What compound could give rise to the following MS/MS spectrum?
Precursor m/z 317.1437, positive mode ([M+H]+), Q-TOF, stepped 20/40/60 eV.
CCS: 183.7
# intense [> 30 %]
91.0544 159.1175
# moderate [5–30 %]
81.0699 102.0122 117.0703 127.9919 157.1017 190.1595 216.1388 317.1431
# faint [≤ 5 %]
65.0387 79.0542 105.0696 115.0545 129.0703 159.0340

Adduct [M+H]+ -> M = 317.1437 - 1.0073 = 316.1364 Da
Even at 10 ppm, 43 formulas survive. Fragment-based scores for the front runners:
C13H21FN4O2S -1.6 ppm, 100%
C16H20N4OS +2.0 ppm, 100%
C14H22FN2O3P +3.8 ppm, 100%
C13H18F2N4O3 +5.5 ppm, 96%
Parsimony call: C16H20N4OS (+2.0 ppm, RDBE 9) beats C13H21FN4O2S, which covers the fragments equally but needs more heteroatom kinds.
Diagnostic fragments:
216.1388 C14H18NO+, loss of C2H3N3S
159.1175 C12H15+, loss of C4H6N4OS
157.1017 C12H13+, loss of C4H8N4OS
91.0544 C7H7+, loss of C9H14N4OS; benzyl/tropylium
81.0699 C6H9+, loss of C10H12N4OS
Formula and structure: C16H20N4OS; C1CC(N(C)C(=O)Nc2nncs2)CCC1c1ccccc1
The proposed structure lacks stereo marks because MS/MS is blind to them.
